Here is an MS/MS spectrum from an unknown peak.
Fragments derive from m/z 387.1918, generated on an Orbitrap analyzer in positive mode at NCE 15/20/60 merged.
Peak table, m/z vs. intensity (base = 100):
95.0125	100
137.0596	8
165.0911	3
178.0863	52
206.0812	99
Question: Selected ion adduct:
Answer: [M+H]+
Question: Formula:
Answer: C21H26N2O5
Question: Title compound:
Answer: N-[(4-ethoxy-3-methoxyphenyl)methyl]-1-(furan-2-carbonyl)piperidine-2-carboxamide
Question: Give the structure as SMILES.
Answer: CCOc1ccc(CNC(=O)C2CCCCN2C(=O)c2ccco2)cc1OC
